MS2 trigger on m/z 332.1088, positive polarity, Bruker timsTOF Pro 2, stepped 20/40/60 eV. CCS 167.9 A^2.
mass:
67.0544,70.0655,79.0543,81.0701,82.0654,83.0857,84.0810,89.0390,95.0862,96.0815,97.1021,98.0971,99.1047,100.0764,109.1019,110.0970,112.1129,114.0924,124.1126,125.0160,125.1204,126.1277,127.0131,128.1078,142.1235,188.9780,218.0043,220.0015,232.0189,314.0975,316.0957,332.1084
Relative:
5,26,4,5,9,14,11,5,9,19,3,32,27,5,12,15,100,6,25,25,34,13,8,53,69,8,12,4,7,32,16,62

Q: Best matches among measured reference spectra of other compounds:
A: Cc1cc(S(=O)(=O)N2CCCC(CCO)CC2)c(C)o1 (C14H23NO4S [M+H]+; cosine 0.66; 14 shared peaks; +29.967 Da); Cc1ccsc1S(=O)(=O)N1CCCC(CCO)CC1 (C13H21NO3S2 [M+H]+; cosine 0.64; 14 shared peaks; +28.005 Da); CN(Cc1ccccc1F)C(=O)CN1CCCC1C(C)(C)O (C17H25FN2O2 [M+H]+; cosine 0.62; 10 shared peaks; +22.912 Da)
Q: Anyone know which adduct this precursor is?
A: [M+H]+
Q: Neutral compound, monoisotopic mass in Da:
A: 331.1009
Q: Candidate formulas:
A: C15H22ClNO3S (+1.9 ppm), C14H19F2N3S2 (+8.1 ppm), C11H24Cl2N3O2P (+9.7 ppm); 65 CHNOPSFCl formulas within 10 ppm
Q: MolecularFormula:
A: C15H22ClNO3S
Q: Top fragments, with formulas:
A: 314.0975 C15H21ClNO2S+; 142.1235 C8H16NO+; 128.1078 C7H14NO+; 125.1204 C8H15N+; 112.1129 C7H14N+
Q: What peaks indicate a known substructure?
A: 125.0160 = chlorobenzyl
Q: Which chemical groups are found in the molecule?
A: alcohol, sulfonamide, benzene ring, aryl chloride
Q: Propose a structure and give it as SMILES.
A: Cc1cccc(Cl)c1S(=O)(=O)N1CCCC(CCO)CC1
Q: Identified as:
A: 2-[1-(2-chloro-6-methylbenzenesulfonyl)azepan-4-yl]ethan-1-ol
